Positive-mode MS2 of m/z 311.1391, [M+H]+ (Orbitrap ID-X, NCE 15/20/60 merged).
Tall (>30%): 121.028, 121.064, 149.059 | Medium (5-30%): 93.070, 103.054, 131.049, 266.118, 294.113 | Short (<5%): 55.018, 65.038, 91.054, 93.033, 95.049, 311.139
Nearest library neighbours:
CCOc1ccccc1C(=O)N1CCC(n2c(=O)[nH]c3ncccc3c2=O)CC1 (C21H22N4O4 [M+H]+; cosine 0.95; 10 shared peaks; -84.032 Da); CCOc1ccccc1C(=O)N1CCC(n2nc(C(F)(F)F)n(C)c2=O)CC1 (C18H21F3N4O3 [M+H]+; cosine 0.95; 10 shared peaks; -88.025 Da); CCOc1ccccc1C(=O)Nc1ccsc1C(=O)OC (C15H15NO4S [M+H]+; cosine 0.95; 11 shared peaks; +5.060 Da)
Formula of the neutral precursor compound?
C18H18N2O3
Which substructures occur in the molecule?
amide; benzene ring
Predicted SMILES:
C1(C(N)=O)Cc2ccccc2N1C(=O)c1ccccc1OCC
